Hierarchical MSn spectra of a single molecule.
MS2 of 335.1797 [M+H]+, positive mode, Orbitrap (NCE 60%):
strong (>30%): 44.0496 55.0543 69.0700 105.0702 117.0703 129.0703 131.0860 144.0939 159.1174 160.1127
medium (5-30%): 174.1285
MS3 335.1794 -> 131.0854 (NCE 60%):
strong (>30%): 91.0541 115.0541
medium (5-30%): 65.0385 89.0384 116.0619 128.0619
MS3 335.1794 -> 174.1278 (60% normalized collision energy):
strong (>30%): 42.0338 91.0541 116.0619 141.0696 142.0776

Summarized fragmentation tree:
C18H27N2O2S+ -(C8H16N2O2S)-> C10H11+
C18H27N2O2S+ -(C6H11NO2S)-> C12H16N+
formula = C18H26N2O2S
smiles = Cc1ccccc1C1CC(C)N(S(=O)(=O)CC(C)(C)CC#N)C1
